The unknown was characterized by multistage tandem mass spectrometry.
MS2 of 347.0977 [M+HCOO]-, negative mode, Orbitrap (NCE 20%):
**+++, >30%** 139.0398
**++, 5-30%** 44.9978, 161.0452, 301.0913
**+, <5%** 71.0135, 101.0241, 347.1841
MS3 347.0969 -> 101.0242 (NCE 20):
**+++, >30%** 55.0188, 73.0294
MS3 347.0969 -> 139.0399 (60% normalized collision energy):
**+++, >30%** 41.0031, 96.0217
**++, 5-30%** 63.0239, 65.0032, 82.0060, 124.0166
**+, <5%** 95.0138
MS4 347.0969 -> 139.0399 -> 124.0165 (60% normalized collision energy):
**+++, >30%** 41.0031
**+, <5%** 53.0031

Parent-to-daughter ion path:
C14H19O10- -(C10H14O7)-> C4H5O3-
C14H19O10- -(C7H12O7)-> C7H7O3- -(CH3)-> C6H4O3-
{"formula": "C13H18O8", "class": "Carbohydrates and carbohydrate conjugates", "smiles": "COc1cc(O)cc(OC2OC(CO)C(O)C(O)C2O)c1", "name": "3-methoxy-5-hydroxyphenol-1-O-beta-d-glucopyranoside"}
